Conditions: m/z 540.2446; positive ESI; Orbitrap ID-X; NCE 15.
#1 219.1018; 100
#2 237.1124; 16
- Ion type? [M+NH4]+
- Neutral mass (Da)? 522.2101
- Formulas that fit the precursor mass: C26H34O11 (+1.3 ppm), C18H37F2N4O7PS (+3.7 ppm), C20H43O9PS2 (+4.1 ppm), C15H36ClFN10O3S2 (+4.2 ppm); 193 CHNOPSFCl formulas within 5 ppm
- Molecular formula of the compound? C26H34O11
- Assign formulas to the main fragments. 237.1124 C13H17O4+, 219.1018 C13H15O3+
- Precursor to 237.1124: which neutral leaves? C13H21NO7
- Hydrogen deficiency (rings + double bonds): 10
- Assigned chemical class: Lignans, neolignans and related compounds / Lignan glycosides
- What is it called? Isolariciresinol 9'-O-glucoside
- What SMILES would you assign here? C1(CO)Cc2cc(OC)c(O)cc2C(c2ccc(O)c(OC)c2)C1COC1OC(CO)C(O)C(O)C1O
- Known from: Sedum sarmentosum, Eucalyptus globulus, Myrsine seguinii, Myrsine africana
